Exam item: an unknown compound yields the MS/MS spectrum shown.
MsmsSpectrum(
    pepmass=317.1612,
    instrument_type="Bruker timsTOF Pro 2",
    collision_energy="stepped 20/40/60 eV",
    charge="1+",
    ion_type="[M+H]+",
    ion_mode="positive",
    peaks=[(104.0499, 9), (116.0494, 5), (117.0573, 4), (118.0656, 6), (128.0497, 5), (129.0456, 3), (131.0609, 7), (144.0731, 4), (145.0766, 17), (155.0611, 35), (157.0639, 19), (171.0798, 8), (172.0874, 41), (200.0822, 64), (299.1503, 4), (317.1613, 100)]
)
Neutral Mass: 316.1535
Precursor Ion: C16H21N4O3+
Formula: C16H20N4O3
Rdbe: 9
Groups: amide, alcohol, aniline nitrogen, benzene ring, pyrazole
Name: N-[(3R,4S)-4-hydroxyoxolan-3-yl]-N-methyl-3-[(1-methyl-1H-pyrazol-4-yl)amino]benzamide
Smiles: CN(C(=O)c1cccc(Nc2cnn(C)c2)c1)C1COCC1O
